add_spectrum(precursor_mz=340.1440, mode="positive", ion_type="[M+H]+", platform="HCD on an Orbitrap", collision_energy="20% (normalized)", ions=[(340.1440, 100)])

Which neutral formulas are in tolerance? C22H17N3O (-1.3 ppm), C17H17F4N3 (+2.5 ppm), C9H22ClN9OS (+3.2 ppm), C10H20F2N7O2P (-5.0 ppm); 25 CHNOPSFCl formulas within 5 ppm. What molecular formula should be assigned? C22H17N3O.
